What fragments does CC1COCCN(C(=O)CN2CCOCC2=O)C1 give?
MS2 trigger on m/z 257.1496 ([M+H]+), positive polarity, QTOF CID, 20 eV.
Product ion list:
#m/e	abundance
86.061	12
114.055	57
116.108	23
142.051	100
257.150	3
